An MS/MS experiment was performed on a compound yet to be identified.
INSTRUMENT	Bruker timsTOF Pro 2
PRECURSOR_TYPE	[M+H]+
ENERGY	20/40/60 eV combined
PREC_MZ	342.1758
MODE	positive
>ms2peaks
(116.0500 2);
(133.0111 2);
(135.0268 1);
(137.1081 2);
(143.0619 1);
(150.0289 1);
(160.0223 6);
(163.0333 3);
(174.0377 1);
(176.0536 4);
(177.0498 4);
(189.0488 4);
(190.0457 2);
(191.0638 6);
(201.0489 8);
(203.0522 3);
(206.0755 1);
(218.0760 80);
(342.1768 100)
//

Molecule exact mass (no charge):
341.1674
Which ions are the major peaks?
218.0760 C11H12N3S+, 201.0489 C11H9N2S+, 191.0638 C10H11N2S+, 189.0488 C10H9N2S+
Proposed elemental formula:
C18H23N5S
Functional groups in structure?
tertiary amine; aniline nitrogen; nitrile; piperidine; thiophene; pyrimidine
Suggested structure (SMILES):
CC1(C#N)CCN(Cc2nc(N)c3c4c(sc3n2)CCCC4)CC1
